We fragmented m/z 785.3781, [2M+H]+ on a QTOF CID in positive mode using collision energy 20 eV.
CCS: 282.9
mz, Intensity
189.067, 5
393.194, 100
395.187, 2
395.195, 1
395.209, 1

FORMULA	C22H24N4O3
SMILES	CCOc1nc2cc(C(=O)N3CCN(C(=O)c4ccc(C)cc4)CC3)ccc2[nH]1
